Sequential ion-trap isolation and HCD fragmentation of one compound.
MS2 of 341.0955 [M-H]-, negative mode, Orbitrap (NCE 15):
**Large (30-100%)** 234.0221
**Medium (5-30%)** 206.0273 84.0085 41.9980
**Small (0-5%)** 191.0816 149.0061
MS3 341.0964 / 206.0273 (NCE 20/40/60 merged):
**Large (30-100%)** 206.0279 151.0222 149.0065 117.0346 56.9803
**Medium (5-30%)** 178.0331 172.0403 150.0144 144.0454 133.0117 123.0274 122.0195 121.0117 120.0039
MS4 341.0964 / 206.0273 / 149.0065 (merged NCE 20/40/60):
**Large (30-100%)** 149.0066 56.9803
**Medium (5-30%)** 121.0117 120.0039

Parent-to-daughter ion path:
C18H17N2O3S-, minus C8H9NO gives C10H8NO2S-, minus C2H3NO gives C8H5OS-
FORMULA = C18H18N2O3S
SMILES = Cc1ccccc1NC(=O)NCC(O)c1ccc(-c2ccco2)s1
